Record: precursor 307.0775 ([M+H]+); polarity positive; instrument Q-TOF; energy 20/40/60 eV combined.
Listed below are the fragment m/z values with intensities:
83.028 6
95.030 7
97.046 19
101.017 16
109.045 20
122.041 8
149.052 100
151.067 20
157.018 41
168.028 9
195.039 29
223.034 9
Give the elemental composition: C12H11FN6OS. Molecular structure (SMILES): n1c(-c2ccc(C)c(F)c2)noc1CSc1nnnn1C.
